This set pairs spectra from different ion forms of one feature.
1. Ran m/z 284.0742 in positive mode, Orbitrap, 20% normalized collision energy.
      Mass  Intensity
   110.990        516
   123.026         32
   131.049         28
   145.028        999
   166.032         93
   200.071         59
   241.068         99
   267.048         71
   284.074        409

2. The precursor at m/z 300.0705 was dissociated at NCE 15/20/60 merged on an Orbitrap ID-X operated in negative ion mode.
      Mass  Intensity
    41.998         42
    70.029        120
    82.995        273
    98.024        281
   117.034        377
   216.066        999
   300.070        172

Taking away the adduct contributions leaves 301.0775 from 284.0742 as [M+H-H2O]+; 301.0778 from 300.0705 as [M-H]-.
FORMULA: C16H15NO3S
FRAGMENTS: from the [M+H-H2O]+ precursor, 267.048 C16H11O2S+, 200.071 C12H10NO2+, 166.032 C8H8NOS+, 145.028 C9H5O2+, 110.990 C5H3OS+
SMILES: c1c(C(=O)NCC(C)(O)c2cccs2)oc2ccccc12
